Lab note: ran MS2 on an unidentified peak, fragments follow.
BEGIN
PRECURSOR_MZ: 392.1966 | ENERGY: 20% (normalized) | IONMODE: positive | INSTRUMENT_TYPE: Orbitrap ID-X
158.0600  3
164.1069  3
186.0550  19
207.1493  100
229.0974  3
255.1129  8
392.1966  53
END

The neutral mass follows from [M+H]+ as 392.1966 - 1.0073 = 391.1893 Da.
5 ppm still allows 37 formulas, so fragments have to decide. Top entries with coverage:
C23H25N3O3 -0.7 ppm, 100%
C18H26ClN7O +1.5 ppm, 100%
C17H26N7O2P +2.0 ppm, 100%
C16H22FN9O2 +3.3 ppm, 100%
Candidate C23H25N3O3 preferred (-0.7 ppm, RDBE 13); candidates such as C18H26ClN7O achieve the same coverage only with more heteroatom kinds.
Major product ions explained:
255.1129 C15H15N2O2+, loss of C8H11NO
207.1493 C12H19N2O+, loss of C11H7NO2
186.0550 C11H8NO2+, loss of C12H18N2O
158.0600 C10H8NO+, loss of C13H18N2O2
Cleaved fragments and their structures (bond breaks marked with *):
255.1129 *CCN(CC*)C(=O)Cc1cc2ccccc2c(=O)[nH]1
207.1493 *N1CCN(c2ccccc2OCC)CC1
186.0550 *C(=O)Cc1cc2ccccc2c(=O)[nH]1
158.0600 *Cc1cc2ccccc2c(=O)[nH]1
The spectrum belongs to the C23H25N3O3 compound CCOc1ccccc1N1CCN(C(=O)Cc2cc3ccccc3c(=O)[nH]2)CC1.
